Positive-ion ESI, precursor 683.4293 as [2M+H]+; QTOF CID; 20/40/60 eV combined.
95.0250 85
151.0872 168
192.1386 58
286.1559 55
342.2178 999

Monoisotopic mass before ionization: 341.2103
Provide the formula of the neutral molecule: C20H27N3O2
Assign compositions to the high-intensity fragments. 342.2178 C20H28N3O2+; 151.0872 C8H11N2O+; 95.0250 C4H3N2O+
Any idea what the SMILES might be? C(C)(C)(C)n1cc(C(=O)N2CCC(COc3ccccc3)CC2)cn1
